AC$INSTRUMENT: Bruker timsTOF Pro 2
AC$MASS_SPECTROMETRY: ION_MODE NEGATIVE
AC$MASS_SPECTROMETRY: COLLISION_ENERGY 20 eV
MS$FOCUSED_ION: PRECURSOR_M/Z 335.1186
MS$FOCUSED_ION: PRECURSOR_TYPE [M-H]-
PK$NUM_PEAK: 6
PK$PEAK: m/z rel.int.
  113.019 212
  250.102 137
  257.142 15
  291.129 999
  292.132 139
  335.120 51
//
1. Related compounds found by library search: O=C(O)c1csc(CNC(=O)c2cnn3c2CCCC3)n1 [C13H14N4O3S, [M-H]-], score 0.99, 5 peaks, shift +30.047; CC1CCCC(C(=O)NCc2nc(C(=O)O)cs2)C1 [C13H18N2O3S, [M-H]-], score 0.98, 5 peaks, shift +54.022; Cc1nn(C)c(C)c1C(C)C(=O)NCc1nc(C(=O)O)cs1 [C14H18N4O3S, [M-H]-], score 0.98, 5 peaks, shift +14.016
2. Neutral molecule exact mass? 336.1256
3. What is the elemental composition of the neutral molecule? C15H20N4O3S
4. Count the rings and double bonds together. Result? 8
5. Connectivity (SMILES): Cc1nn(C)c(C)c1CC(C)C(=O)NCc1nc(C(=O)O)cs1
6. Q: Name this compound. 2-({2-[(1,3,5-trimethyl-1H-pyrazol-4-yl)methyl]propanamido}methyl)-1,3-thiazole-4-carboxylic acid
